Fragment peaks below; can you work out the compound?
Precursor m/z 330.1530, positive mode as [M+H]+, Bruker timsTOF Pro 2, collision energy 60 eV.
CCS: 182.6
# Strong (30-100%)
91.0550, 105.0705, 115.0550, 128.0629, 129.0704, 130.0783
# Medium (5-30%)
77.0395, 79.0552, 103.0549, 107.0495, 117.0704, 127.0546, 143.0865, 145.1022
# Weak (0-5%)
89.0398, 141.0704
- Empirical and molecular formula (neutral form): C19H23NO2S
- What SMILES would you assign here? Cc1ccccc1C1CC(NCc2ccc(S(C)(=O)=O)cc2)C1
